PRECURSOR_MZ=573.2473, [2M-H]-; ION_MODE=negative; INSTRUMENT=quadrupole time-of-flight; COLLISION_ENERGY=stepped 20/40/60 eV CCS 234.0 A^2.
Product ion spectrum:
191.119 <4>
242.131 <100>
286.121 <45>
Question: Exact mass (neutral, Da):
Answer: 287.1270
Question: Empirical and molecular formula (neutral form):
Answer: C15H17N3O3
Question: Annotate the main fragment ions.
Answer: 286.121 C15H16N3O3-; 242.131 C14H16N3O-
Question: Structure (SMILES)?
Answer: CC(C)C(=O)NCc1cccc(-n2ccc(C(=O)O)n2)c1
